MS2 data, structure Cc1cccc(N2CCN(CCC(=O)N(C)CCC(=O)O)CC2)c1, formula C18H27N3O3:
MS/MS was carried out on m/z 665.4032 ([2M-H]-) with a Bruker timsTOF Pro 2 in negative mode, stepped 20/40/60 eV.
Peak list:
dominant, over 30%: m/z 332.199 [C18H26N3O3-]
intermediate, 5 to 30%: m/z 102.055 [C4H8NO2-]; 175.124 [C11H15N2-]; 260.176 [C15H22N3O-]
Collision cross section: 271.9
